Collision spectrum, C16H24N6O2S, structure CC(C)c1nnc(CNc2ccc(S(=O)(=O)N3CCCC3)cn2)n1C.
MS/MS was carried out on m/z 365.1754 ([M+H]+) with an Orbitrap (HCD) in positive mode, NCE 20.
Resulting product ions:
#m/z	rel_int	annotation
126.1025	7	C6H12N3+
138.1024	33	C7H12N3+
230.1400	6	C12H16N5+
246.1349	7
294.1021	3	C12H16N5O2S+
365.1744	100	C16H25N6O2S+
